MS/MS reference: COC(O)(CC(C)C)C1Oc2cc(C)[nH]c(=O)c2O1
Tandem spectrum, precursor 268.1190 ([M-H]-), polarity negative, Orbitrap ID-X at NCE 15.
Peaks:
268.1177 | 13; 140.0349 | 2; 139.0270 | 100; 138.0193 | 87
